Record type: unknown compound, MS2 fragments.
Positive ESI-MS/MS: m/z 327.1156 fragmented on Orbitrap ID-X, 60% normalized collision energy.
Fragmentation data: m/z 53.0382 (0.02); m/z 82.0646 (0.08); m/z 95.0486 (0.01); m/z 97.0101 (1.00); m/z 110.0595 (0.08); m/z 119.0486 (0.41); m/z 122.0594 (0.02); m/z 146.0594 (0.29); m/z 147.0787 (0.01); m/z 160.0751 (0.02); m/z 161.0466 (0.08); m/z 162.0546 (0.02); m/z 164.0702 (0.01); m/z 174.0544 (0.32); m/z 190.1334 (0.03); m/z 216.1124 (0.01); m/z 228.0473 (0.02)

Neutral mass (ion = [M+H]+): 327.1156 - 1.0073 = 326.1083 Da.
Formula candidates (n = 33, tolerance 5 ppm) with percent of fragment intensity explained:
C8H16F2N8O2S -0.5 ppm, 100%
C18H18N2O2S -1.8 ppm, 98%
C9H20FN6O2PS -2.1 ppm, 88%
C13H18F4N2OS +2.2 ppm, 81%
C11H15FN8OS +3.0 ppm, 100%
Tie-break: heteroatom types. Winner C18H18N2O2S (-1.8 ppm, RDBE 11); runner-up C8H16F2N8O2S needs more element kinds.
Diagnostic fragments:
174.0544 C10H8NO2+, loss of C8H11NS
161.0466 C9H7NO2+, loss of C9H12NS
146.0594 C9H8NO+, loss of C9H11NOS
97.0101 C5H5S+, loss of C13H14N2O2
82.0646 C5H8N+, loss of C13H11NO2S
Structure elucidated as COc1ccc2cc(C(=O)N(Cc3ccsc3)C3CC3)[nH]c2c1; its formula is C18H18N2O2S.
